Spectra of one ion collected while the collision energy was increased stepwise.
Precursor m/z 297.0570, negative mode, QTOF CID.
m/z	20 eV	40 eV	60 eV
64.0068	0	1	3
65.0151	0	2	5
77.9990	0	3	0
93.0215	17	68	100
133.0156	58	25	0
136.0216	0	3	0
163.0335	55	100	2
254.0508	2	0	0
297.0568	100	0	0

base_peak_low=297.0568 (C13H9N6OS-); base_peak_high=93.0215 (C3HN4-)
Q: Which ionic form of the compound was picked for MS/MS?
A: [M-H]-
Q: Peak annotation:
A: 163.0335 C8H7N2S-; 133.0156 C5HN4O-; 93.0215 C3HN4-
Q: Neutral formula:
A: C13H10N6OS
Q: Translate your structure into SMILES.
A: n1(CC(=O)Nc2nc3c(C)cccc3s2)cnc(C#N)n1
Q: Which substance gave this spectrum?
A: 2-(3-cyano-1H-1,2,4-triazol-1-yl)-N-(4-methyl-1,3-benzothiazol-2-yl)acetamide
